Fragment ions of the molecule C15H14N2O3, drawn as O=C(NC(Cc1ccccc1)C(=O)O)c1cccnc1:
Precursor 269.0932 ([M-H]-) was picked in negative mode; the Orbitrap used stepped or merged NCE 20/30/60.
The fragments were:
225.102 : 1.000 = C14H13N2O-; 121.040 : 0.838 = C6H5N2O-; 41.998 : 0.511 = CNO-; 269.092 : 0.432 = C15H13N2O3-; 91.055 : 0.327 = C7H7-; 133.040 : 0.308 = C7H5N2O-; 134.048 : 0.154 = C7H6N2O-; 147.044 : 0.076 = C9H7O2-; 93.045 : 0.047 = C5H5N2-; 103.029 : 0.037 = C6H3N2-; 78.034 : 0.029 = C5H4N-; 146.060 : 0.024 = C9H8NO-; 108.045 : 0.022 = C6H6NO-
